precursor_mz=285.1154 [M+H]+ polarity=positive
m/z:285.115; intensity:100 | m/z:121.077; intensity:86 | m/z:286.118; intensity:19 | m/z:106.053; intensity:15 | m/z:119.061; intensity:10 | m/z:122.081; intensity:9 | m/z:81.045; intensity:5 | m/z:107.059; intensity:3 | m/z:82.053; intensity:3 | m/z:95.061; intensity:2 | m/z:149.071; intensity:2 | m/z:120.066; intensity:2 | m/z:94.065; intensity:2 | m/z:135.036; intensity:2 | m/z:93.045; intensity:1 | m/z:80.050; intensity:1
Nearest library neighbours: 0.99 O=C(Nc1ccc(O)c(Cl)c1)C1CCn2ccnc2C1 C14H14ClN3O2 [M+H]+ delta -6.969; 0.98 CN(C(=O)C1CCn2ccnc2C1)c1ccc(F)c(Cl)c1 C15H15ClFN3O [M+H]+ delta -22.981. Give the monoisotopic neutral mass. 284.1073. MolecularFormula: C15H13FN4O. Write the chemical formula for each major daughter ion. 106.053 C6H6N2+, 81.045 C4H5N2+. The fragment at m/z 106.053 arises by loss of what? C9H8FN2O. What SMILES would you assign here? N#Cc1cc(NC(=O)C2CCn3ccnc3C2)ccc1F. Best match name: N-(3-cyano-4-fluorophenyl)-5H,6H,7H,8H-imidazo[1,2-a]pyridine-7-carboxamide. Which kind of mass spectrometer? Bruker timsTOF Pro 2. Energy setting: stepped 20/40/60 eV. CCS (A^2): 171.9.
